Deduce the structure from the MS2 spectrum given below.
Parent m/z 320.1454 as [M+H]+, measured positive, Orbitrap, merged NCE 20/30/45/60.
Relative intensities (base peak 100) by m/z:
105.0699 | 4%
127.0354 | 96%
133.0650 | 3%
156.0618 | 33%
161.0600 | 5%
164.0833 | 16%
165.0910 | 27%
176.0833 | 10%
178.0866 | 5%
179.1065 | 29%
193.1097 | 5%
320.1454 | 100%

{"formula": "C18H19F2NO2", "groups": "methoxy, tertiary amine, benzene ring, aryl fluoride", "smiles": "COc1cc2c(cc1OC)CN(Cc1cc(F)cc(F)c1)CC2"}
